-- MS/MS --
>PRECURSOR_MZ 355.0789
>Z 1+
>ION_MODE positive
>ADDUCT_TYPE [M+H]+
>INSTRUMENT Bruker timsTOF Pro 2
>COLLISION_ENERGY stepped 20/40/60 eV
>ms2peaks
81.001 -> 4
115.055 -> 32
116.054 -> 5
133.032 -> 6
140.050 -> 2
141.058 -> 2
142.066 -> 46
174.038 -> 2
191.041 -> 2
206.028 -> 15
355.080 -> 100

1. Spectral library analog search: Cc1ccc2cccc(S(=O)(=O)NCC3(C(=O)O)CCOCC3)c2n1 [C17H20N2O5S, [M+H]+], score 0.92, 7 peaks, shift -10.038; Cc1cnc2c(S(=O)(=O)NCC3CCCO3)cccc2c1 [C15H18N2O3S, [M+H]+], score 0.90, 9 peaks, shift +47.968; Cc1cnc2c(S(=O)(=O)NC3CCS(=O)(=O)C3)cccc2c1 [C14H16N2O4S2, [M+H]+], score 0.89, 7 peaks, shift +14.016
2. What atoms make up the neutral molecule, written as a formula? C15H18N2O4S2
3. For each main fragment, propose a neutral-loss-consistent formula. 206.028 C10H8NO2S+, 142.066 C10H8N+, 133.032 C5H9O2S+, 81.001 CH5O2S+
4. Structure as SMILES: Cc1cnc2c(S(=O)(=O)NCC3(S(C)(=O)=O)CC3)cccc2c1
5. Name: N-[(1-methanesulfonylcyclopropyl)methyl]-3-methylquinoline-8-sulfonamide
